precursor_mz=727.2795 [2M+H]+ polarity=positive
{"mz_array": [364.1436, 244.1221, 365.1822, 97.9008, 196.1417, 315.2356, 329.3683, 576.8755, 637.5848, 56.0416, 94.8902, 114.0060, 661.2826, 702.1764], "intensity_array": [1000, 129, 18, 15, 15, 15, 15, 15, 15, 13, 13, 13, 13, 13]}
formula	C16H21N5O3S
fragments	364.1436 C16H22N5O3S+
rdbe	9
groups	ester, methoxy, morpholine, thiazole
smiles	COC(=O)C1CCn2c(nnc2-c2sc(N3CCOCC3)nc2C)C1
instrument	Bruker timsTOF Pro 2
collision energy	60 eV
ccs	267.9
